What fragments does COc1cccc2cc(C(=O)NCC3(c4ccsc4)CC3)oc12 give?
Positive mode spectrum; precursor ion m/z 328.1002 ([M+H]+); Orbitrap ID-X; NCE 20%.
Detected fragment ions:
97.0104:2[C5H5S+] 110.9896:5 137.0417:33[C8H9S+] 161.0596:3 175.0388:60[C10H7O3+] 180.0475:4[C9H10NOS+] 192.0653:100[C10H10NO3+] 283.0786:3 285.0942:3 311.0732:4[C18H15O3S+] 328.0990:16[C18H18NO3S+]
